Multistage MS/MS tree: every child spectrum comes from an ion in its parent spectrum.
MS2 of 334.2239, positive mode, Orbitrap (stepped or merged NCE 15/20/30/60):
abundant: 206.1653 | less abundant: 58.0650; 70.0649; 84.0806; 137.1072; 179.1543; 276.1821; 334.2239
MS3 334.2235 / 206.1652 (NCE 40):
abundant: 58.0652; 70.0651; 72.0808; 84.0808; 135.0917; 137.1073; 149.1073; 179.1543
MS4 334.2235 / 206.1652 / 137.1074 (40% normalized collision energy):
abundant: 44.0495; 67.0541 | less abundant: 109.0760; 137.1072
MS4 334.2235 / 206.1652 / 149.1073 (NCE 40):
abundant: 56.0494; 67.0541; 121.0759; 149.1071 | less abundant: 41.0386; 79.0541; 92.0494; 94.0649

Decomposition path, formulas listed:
C17H28N5O2+, minus C5H8N2O2 gives C12H20N3+, minus C4H7N gives C8H13N2+
C17H28N5O2+, minus C5H8N2O2 gives C12H20N3+, minus C3H7N gives C9H13N2+
{"adduct": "[M+H]+", "formula": "C17H27N5O2", "smiles": "COC(C)c1noc(CN2CCCN(C3CCC(C#N)C3)CC2)n1"}
